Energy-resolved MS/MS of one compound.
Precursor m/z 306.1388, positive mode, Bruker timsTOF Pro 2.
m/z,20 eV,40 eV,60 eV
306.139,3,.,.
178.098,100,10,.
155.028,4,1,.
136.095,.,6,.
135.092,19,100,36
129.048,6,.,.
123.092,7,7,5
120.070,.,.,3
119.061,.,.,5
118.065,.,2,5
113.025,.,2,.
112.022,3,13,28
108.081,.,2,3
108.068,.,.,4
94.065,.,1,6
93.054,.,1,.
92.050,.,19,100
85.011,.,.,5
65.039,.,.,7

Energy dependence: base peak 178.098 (C9H12N3O+) at low CE -> 92.050 (C6H6N+) at high CE.
{"adduct": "[M+H]+", "formula": "C14H19N5OS", "smiles": "Cc1cnc(CNC(=O)NCc2cccnc2N(C)C)s1", "name": "1-{[2-(dimethylamino)pyridin-3-yl]methyl}-3-[(5-methyl-1,3-thiazol-2-yl)methyl]urea"}
